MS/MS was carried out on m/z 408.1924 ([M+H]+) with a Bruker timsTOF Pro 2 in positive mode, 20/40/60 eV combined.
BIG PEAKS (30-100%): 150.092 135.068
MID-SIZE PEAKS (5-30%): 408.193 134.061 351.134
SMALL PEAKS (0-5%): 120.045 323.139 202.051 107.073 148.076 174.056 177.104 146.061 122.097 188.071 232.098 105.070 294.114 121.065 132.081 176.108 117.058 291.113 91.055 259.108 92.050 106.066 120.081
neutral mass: 407.1845
precursor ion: C23H26N3O4+
fragments: 150.092 C9H12NO+, 135.068 C8H9NO+, 134.061 C8H8NO+
formula: C23H25N3O4
rdbe: 13
groups: amide; lactam; methoxy; benzene ring
smiles: c1c(C)ccc(OC)c1N1CC(C(=O)Nc2cccc(C(=O)NC3CC3)c2)CC1=O
